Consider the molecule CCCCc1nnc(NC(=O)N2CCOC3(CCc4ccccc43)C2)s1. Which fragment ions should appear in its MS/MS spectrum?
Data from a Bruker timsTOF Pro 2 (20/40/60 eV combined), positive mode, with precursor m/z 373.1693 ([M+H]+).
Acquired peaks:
x=84.081 | int=3
x=117.070 | int=3
x=127.055 | int=3
x=128.062 | int=7
x=129.070 | int=23
x=141.000 | int=4
x=141.049 | int=2
x=158.075 | int=9
x=184.054 | int=100
x=188.107 | int=2
x=190.123 | int=26
x=373.170 | int=60
